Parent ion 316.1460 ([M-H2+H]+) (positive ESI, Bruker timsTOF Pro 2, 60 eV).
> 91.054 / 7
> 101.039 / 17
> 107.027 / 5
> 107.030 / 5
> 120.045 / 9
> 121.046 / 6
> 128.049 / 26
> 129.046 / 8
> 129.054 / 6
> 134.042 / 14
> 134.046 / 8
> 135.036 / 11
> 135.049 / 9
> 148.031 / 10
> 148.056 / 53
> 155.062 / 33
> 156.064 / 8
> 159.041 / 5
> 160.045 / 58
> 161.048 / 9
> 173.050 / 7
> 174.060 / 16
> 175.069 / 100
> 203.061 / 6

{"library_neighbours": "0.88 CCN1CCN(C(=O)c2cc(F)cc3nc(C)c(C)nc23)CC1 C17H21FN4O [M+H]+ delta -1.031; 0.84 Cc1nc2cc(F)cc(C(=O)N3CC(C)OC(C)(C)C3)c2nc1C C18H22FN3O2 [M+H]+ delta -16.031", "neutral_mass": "317.1540", "candidate_formulas": "C17H20FN3O2 (+1.3 ppm), C15H25FNO3P (-3.9 ppm), C12H20F5N3O (+5.4 ppm), C10H25F2N5S2 (+7.7 ppm), C14H24FN3O2S (-9.3 ppm); 29 CHNOPSFCl formulas within 10 ppm", "formula": "C17H20FN3O2", "precursor_ion": "C17H19FN3O2+", "fragments": "175.069 C10H8FN2+, 174.060 C10H7FN2+, 160.045 C9H5FN2+", "name": "N-(2-cyclopropyl-2-hydroxyethyl)-7-fluoro-N,2,3-trimethylquinoxaline-5-carboxamide", "smiles": "Cc1nc2cc(F)cc(C(=O)N(C)CC(O)C3CC3)c2nc1C"}
